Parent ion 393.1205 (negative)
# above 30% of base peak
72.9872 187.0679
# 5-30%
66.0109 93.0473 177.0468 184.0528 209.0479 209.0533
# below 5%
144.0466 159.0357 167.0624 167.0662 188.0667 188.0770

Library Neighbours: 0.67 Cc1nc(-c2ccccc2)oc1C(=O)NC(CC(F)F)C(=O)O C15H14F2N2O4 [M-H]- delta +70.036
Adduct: [M-H]-
Neutral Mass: 394.1275
Candidate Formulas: C19H26Cl2F2O2 (0.0 ppm), C18H20F2N4O2S (+0.7 ppm), C13H24ClN6O4P (-1.9 ppm), C10H24F2N6O4S2 (+2.3 ppm), C16H27Cl2F3O3 (-2.9 ppm); 161 CHNOPSFCl formulas within 10 ppm
Formula: C18H20F2N4O2S
Smiles: O=C(Nc1nnc(C2CCOCC2)s1)NC1(c2c(F)cccc2F)CCC1
Name: 3-[1-(2,6-difluorophenyl)cyclobutyl]-1-[5-(oxan-4-yl)-1,3,4-thiadiazol-2-yl]urea
Instrument: Bruker timsTOF Pro 2
Collision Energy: 60 eV
Ccs: 197.9
